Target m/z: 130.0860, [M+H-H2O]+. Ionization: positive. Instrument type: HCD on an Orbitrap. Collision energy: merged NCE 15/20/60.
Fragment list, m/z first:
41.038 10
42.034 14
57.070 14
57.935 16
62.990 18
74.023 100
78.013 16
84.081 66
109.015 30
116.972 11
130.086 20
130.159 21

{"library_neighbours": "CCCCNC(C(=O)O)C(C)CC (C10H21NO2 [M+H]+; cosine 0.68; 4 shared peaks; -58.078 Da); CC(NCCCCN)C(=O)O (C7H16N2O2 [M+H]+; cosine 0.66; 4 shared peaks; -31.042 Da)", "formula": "C6H13NO3", "precursor_ion": "C6H12NO2+", "fragments": "84.081 C5H10N+, 74.023 C2H4NO2+, 57.070 C4H9+, 42.034 C2H4N+, 41.038 C3H5+", "neutral_losses": "CH2O2 (formic acid (or H2O + CO)) to 84.081", "smiles": "CC(O)C(C)C(N)C(=O)O", "name": "Hydroxyisoleucine"}
